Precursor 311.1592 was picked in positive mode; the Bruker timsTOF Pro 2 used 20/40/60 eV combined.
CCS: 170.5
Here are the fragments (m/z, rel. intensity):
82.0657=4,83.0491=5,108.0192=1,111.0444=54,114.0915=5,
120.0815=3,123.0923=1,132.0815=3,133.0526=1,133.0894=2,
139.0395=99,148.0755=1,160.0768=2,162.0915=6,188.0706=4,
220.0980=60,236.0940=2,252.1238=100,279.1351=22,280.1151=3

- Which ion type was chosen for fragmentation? [M+H]+
- Neutral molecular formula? C15H22N2O5
- Which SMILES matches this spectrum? CNC(=O)C1(COC)CCCN1C(=O)c1ccc(COC)o1
- Proposed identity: 2-(methoxymethyl)-1-[5-(methoxymethyl)furan-2-carbonyl]-N-methylpyrrolidine-2-carboxamide
